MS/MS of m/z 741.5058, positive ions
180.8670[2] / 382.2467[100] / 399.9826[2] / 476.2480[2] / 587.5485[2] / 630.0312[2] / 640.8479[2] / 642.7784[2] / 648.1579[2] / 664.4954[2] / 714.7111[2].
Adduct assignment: [2M+Na]+
What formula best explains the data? C21H33N3O2
Label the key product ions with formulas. 382.2467 C21H33N3NaO2+
Which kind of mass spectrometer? Bruker timsTOF Pro 2
CE: 40 eV
Collision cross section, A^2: 283.1
